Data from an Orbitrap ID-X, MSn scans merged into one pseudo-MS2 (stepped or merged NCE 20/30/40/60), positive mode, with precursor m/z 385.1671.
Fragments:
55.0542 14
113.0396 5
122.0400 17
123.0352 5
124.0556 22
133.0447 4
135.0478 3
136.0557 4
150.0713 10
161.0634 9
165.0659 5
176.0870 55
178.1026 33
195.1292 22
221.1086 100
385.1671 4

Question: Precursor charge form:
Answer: [M+H]+
Question: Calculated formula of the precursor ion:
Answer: C20H22FN4O3+
Question: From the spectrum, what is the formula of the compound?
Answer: C20H21FN4O3
Question: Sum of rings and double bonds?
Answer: 12
Question: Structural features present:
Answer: aniline nitrogen; urea; benzene ring; pyrrolidine; aryl fluoride
Question: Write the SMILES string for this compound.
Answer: Cn1c(=O)oc2cc(NC(=O)NCC3CCN(c4ccc(F)cc4)C3)ccc21
